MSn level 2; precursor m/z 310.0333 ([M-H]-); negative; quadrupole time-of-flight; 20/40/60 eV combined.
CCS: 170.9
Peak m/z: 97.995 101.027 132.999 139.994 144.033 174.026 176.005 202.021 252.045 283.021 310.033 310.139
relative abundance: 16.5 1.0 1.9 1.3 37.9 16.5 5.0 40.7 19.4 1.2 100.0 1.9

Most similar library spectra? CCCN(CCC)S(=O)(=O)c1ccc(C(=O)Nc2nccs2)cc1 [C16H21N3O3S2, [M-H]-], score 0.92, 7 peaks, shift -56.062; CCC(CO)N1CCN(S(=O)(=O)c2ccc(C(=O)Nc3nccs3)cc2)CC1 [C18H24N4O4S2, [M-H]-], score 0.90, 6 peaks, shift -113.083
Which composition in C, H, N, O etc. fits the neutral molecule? C12H13N3O3S2
Peak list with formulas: 202.021 C10H6N2OS-, 97.995 C3H2N2S-
Q: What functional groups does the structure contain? amide; sulfonamide; benzene ring; thiazole
Canonical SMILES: CN(C)S(=O)(=O)c1ccc(C(=O)Nc2nccs2)cc1
